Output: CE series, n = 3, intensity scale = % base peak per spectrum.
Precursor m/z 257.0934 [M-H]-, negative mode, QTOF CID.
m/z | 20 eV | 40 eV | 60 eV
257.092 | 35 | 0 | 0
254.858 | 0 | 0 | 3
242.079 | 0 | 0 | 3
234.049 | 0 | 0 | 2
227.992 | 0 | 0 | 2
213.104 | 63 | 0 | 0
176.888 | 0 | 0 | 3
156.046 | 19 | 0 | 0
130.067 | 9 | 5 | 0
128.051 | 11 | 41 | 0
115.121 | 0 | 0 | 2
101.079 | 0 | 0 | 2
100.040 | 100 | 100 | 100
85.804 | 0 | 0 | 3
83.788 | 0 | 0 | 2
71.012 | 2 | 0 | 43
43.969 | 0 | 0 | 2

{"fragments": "213.104 C13H13N2O-; 156.046 C10H6NO-; 128.051 C9H6N-; 100.040 C4H6NO2-; 71.012 C3H3O2-", "formula": "C14H14N2O3", "smiles": "O=C(O)C1CN(C(=O)Cc2c[nH]c3ccccc23)C1", "name": "1-[2-(1H-indol-3-yl)acetyl]azetidine-3-carboxylic acid"}
